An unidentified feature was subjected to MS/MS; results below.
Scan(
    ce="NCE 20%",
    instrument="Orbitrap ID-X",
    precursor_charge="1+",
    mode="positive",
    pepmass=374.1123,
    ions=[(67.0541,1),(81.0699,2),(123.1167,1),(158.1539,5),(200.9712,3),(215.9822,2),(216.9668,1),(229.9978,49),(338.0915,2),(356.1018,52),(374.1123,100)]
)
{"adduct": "[M+H]+", "formula": "C17H25BrFNO2", "smiles": "OCC(CNCC(O)c1ccc(F)c(Br)c1)CC1CCCC1"}
